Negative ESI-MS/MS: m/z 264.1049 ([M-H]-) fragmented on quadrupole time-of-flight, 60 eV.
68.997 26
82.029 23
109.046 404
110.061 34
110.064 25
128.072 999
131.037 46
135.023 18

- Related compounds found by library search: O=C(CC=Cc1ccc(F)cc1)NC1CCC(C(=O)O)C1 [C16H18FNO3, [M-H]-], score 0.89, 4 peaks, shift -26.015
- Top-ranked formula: C14H16FNO3
- Assign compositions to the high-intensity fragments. 131.037 C8H5NO-, 128.072 C6H10NO2-, 109.046 C7H6F-
- Structure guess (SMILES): c1ccc(F)c(CC(=O)NC2CCC(C(=O)O)C2)c1
- Proposed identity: 3-[2-(2-fluorophenyl)acetamido]cyclopentane-1-carboxylic acid
